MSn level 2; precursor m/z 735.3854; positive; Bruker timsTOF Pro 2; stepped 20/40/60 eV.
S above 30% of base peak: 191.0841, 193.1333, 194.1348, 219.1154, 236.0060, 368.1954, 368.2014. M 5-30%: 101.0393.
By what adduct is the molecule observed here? [2M+H]+
Theoretical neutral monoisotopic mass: 367.1896
Anyone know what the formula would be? C21H25N3O3
Main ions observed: 368.1954 C21H26N3O3+, 193.1333 C11H17N2O+, 101.0393 C8H5+
Compound: 3-[2-({[(1R,2S)-2-hydroxy-2,3-dihydro-1H-inden-1-yl]carbamoyl}amino)ethyl]-N,N-dimethylbenzamide
Putative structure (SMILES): CN(C)C(=O)c1cccc(CCNC(=O)NC2c3ccccc3CC2O)c1
